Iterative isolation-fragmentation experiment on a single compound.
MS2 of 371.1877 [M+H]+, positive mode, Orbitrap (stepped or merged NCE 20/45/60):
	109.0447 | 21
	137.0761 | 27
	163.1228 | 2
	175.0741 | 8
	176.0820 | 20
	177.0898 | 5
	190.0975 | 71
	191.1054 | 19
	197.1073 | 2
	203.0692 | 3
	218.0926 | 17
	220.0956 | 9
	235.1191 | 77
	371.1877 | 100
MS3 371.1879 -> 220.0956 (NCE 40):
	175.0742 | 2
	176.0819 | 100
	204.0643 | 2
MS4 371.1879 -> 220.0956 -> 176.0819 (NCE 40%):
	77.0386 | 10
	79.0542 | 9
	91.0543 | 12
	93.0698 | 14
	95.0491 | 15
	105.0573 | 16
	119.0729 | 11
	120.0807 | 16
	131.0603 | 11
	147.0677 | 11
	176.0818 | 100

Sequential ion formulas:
C20H24FN4O2+ -(C10H12F)-> C10H12N4O2+ -(CH2NO)-> C9H10N3O+
Question: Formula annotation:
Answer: C20H23FN4O2
Question: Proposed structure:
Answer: Cc1nc2c(c(C)c1CC(=O)NC(C)(C)c1ccc(F)cc1)c(=O)[nH]n2C
